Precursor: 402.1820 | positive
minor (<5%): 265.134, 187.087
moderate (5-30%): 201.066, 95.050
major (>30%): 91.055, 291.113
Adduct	[M+H]+
Candidate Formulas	C14H32N3O6PS (-0.5 ppm), C24H23N3O3 (+1.9 ppm), C14H21F2N9O3 (+2.9 ppm); 102 CHNOPSFCl formulas within 10 ppm
Formula	C24H23N3O3
Precursor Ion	C24H24N3O3+
Smiles	c1ccccc1Cn1cc(C(=O)NCCc2ccco2)c(-c2ccc(OC)cc2)n1
Instrument	Bruker timsTOF Pro 2
Collision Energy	40 eV
Ccs	200.8
